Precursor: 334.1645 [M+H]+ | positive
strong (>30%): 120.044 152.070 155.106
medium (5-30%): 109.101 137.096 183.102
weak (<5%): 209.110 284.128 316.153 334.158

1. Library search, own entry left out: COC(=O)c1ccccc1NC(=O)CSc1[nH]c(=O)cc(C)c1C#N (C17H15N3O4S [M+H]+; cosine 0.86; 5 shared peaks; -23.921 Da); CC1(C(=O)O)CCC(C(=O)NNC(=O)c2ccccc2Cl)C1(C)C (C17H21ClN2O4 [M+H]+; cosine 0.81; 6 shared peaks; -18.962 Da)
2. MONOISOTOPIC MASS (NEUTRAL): 333.1576
3. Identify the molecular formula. C18H23NO5
4. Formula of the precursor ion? C18H24NO5+
5. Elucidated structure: COC(=O)c1ccccc1NC(=O)C1CCC(C)(C(=O)O)C1(C)C
6. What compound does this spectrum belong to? Benzoic acid, 2-[(3-carboxy-2,2,3-trimethylcyclopentanecarbonyl)amino]-, methyl ester
7. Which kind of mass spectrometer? Orbitrap ID-X
8. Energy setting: NCE 20
